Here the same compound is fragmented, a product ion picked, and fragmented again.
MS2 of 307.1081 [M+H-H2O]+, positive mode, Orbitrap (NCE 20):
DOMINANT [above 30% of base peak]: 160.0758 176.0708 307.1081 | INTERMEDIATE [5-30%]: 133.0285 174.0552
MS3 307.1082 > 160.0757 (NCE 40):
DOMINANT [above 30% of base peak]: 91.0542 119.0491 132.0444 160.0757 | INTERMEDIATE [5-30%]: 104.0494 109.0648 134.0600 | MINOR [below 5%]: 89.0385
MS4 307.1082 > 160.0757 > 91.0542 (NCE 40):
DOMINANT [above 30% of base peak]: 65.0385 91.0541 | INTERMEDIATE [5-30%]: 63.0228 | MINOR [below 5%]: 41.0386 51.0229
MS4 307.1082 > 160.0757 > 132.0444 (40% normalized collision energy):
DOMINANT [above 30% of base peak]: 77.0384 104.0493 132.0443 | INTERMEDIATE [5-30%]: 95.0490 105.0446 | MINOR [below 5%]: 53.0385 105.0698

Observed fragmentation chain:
C18H15N2O3+ -(C8H5NO2)-> C10H10NO+ -(C3H3NO)-> C7H7+
C18H15N2O3+ -(C8H5NO2)-> C10H10NO+ -(C2H4)-> C8H6NO+
Q: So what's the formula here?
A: C18H16N2O4
Q: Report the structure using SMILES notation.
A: O=C1c2ccccc2C(O)N1CCN1C(=O)c2ccccc2C1O
